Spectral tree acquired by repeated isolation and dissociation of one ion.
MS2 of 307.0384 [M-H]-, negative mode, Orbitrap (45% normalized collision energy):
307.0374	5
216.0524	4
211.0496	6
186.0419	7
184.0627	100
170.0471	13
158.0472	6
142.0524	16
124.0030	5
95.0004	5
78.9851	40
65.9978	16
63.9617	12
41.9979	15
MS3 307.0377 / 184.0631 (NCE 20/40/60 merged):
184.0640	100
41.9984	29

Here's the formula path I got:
C13H11N2O5S-, minus C2H3O4S gives C11H8N2O-
1. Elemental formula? C13H12N2O5S
2. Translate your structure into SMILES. COC(=O)c1c(S(C)(=O)=O)[nH]c(-c2ccccc2)nc1=O
